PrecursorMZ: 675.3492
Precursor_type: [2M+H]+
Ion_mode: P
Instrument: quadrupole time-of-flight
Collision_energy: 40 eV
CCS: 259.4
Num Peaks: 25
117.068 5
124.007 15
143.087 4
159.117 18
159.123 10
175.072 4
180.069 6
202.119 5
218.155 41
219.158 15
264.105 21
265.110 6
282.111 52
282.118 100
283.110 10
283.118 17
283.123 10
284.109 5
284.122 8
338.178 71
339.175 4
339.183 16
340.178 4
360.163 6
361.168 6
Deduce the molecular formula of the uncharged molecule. C18H27NO3S
Assigned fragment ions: 338.178 C18H28NO3S+, 264.105 C14H18NO2S+, 218.155 C14H20NO+, 159.117 C12H15+, 124.007 C2H6NO3S+
Proposed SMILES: CC1(CNC(=O)CS(=O)(=O)C(C)(C)C)CCCc2ccccc21
